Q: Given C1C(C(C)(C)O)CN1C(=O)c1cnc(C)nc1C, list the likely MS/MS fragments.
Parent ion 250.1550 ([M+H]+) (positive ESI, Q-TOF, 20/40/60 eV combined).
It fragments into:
peak 66.035 / 3 | peak 80.050 / 9 | peak 94.030 / 23 | peak 107.061 / 12 | peak 116.108 / 19 | peak 135.056 / 52 | peak 137.072 / 11 | peak 152.082 / 5 | peak 164.083 / 4 | peak 250.156 / 100
